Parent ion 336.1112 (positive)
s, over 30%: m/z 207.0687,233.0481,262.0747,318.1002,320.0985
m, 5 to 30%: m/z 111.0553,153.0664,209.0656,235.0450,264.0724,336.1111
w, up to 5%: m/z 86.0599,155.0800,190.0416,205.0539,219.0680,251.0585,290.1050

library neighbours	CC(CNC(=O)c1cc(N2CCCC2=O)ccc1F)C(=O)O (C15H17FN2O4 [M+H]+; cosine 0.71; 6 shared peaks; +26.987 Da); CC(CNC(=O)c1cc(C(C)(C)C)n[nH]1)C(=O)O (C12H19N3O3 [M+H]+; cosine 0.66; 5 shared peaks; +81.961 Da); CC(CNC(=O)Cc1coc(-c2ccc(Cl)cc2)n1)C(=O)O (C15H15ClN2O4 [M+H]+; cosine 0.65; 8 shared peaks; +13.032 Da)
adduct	[M+H]+
formula	C16H18ClN3O3
fragments	318.1002 C16H17ClN3O2+, 262.0747 C13H13ClN3O+, 233.0481 C12H10ClN2O+, 207.0687 C11H12ClN2+, 190.0416 C11H9ClN+, 153.0664 C7H9N2O2+, 111.0553 C5H7N2O+
smiles	CC(CNC(=O)N1CCn2c(cc3ccc(Cl)cc32)C1)C(=O)O
instrument	Bruker timsTOF Pro 2
collision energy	20 eV
ccs	175.5
